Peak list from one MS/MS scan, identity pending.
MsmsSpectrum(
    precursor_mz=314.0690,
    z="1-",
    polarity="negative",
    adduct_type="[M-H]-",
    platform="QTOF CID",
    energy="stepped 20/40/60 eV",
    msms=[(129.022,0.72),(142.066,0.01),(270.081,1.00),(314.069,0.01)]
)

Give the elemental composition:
C16H14ClN3O2
Substructures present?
carboxylic acid, benzene ring, pyridine, pyrazole, aryl chloride
Tentative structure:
Cc1nn(Cc2cc(C(=O)O)c3ccccc3n2)c(C)c1Cl
